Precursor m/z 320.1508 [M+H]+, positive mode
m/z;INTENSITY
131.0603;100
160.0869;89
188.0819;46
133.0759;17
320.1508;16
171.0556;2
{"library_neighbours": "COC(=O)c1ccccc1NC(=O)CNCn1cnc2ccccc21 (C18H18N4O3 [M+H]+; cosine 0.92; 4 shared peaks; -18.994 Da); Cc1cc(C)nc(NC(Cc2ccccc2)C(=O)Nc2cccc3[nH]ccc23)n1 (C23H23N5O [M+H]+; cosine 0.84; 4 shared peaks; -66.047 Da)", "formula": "C18H17N5O", "fragments": "188.0819 C10H10N3O+; 160.0869 C9H10N3+; 131.0603 C8H7N2+", "smiles": "Cc1nc2ccccc2n1Cc1nc2ccccc2n1CC(N)=O", "instrument": "Orbitrap ID-X", "collision_energy": "NCE 30"}
